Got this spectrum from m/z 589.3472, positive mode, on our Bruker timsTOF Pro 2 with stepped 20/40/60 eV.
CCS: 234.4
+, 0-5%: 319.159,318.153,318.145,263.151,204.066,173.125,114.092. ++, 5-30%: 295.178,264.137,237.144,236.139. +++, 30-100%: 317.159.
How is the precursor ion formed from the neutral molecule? [2M+H]+. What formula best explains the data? C14H22N4O3. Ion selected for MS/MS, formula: C28H45N8O6+. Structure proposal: CNC(=O)C1(COC)CCCN1C(=O)Cc1cc(C)[nH]n1.
